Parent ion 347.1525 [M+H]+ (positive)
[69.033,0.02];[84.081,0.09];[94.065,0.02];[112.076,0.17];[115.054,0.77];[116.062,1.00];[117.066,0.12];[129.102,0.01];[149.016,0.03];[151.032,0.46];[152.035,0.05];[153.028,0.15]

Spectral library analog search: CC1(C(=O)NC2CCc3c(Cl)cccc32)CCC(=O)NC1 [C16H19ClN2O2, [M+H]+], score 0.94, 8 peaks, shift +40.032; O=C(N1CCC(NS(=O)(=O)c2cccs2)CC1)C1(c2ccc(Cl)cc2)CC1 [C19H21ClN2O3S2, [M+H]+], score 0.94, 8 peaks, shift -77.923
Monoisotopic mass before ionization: 346.1448
Based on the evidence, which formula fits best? C19H23ClN2O2
Parent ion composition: C19H24ClN2O2+
Peak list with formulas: 151.032 C9H8Cl+, 116.062 C9H8+, 115.054 C9H7+
Anyone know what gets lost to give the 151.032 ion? C10H16N2O2
Key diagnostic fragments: 84.081 = tetrahydropyridinium (piperidine type)
Which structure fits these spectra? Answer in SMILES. c1(Cl)ccc2c(c1)CCC2NC(=O)C1CCN(C(=O)C2CC2)CC1
Instrument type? Bruker timsTOF Pro 2
Which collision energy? 60 eV
Collision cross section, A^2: 184.0
